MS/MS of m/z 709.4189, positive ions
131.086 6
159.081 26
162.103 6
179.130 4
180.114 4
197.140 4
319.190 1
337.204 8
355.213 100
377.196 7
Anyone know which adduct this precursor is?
[2M+H]+
Molecular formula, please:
C20H26N4O2
Which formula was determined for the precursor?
C40H53N8O4+
Note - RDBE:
10
Enter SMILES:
Cc1ccc(C2CC2)c(C(=O)NCC2CC(c3nncn3C)CC2O)c1
Instrument:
Bruker timsTOF Pro 2
Collision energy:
stepped 20/40/60 eV
Collision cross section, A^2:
260.6
